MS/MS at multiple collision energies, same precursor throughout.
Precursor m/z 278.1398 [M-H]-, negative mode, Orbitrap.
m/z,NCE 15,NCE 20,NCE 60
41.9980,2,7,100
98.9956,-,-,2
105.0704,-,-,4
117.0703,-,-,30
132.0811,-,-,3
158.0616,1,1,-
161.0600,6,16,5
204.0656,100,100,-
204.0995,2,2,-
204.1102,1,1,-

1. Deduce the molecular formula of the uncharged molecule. C15H21NO4
2. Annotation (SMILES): Cc1ccc(CC(NC(=O)OC(C)(C)C)C(=O)O)cc1
